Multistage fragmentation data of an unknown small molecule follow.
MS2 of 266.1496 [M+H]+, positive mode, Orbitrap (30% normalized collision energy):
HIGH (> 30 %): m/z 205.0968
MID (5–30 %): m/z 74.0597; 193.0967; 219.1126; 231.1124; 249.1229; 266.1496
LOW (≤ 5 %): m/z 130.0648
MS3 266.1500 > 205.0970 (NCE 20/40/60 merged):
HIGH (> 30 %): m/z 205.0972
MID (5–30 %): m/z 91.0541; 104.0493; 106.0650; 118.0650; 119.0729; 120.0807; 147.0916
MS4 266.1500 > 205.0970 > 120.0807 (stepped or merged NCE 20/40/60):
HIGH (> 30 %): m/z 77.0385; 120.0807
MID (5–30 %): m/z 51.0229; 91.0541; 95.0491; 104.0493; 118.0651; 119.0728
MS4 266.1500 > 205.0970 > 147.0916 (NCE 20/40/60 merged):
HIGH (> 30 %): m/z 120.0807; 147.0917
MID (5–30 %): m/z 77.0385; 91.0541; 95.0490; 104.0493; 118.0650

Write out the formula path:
C13H20N3O3+ -(C2H7NO)-> C11H13N2O2+ -(C3H3NO2)-> C8H10N+
C13H20N3O3+ -(C2H7NO)-> C11H13N2O2+ -(C2H2O2)-> C9H11N2+
{"formula": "C13H19N3O3", "smiles": "NCC(O)CNc1ccc(N2CCOCC2=O)cc1", "name": "4-[4-[[(2S)-3-amino-2-hydroxypropyl]amino]phenyl]morpholin-3-one"}
